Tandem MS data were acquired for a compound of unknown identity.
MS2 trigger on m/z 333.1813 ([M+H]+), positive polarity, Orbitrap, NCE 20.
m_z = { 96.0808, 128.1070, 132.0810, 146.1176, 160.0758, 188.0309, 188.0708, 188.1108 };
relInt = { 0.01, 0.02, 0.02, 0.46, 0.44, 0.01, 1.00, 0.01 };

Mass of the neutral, [M+H]+ basis: 333.1813 - 1.0073 = 332.1740 Da
Tolerance 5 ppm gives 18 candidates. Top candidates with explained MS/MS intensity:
C10H26ClFN6O3 +0.4 ppm, 74%
C9H26FN6O4P +0.9 ppm, 98%
C18H24N2O4 +1.3 ppm, 99%
On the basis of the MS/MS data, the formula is C18H24N2O4 (+1.3 ppm; 8 rings and double bonds).
The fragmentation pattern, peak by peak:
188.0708 C11H10NO2+, loss of C7H15NO2
160.0758 C10H10NO+, loss of C8H15NO3
146.1176 C7H16NO2+, loss of C11H9NO2
Our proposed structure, COCC1(O)CCN(C(=O)CN2C(=O)CCc3ccccc32)CC1, matches the formula C18H24N2O4.
